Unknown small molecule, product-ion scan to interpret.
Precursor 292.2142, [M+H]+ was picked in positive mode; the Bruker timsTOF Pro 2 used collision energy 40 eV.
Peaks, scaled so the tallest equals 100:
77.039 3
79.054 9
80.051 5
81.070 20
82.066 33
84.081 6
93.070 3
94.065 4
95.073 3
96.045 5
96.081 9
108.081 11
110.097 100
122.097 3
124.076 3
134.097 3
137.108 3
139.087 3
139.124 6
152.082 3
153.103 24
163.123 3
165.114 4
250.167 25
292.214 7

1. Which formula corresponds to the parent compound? C15H25N5O
2. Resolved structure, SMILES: Cc1c(C(=O)N(C)C2CN3CCC2CC3)nnn1C(C)C
